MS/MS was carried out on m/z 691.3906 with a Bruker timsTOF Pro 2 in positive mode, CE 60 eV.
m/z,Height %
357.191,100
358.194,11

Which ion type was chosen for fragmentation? [2M+Na]+. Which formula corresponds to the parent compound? C17H26N4O3.
